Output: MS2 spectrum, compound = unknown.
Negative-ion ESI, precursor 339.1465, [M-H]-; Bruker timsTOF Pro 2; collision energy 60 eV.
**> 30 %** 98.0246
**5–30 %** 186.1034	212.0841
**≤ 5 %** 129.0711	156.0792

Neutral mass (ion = [M-H]-): 339.1465 + 1.0073 = 340.1538 Da.
Got 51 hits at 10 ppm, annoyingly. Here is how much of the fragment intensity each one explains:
C18H20N4O3 +0.7 ppm, 100%
C11H20N10OS -1.3 ppm, 100%
C15H21FN4O4 -2.7 ppm, 100%
Rather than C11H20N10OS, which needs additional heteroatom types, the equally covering C18H20N4O3 is selected (+0.7 ppm, RDBE 11).
How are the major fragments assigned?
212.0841 C12H10N3O-, loss of C6H9NO2
186.1034 C11H12N3-, loss of C7H7NO3
98.0246 C4H4NO2-, loss of C14H15N3O
Bond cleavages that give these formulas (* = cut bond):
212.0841 *C(=O)Nc1cc(-c2cc(C)cc(C)c2)n[nH]1
186.1034 *Nc1cc(-c2cc(C)cc(C)c2)n[nH]1
98.0246 *N1C(=O)CCC1=O
Assigned: N-[3-(3,5-dimethylphenyl)-1H-pyrazol-5-yl]-3-(2,5-dioxopyrrolidin-1-yl)propanamide / C18H20N4O3 / Cc1cc(C)cc(-c2cc(NC(=O)CCN3C(=O)CCC3=O)[nH]n2)c1
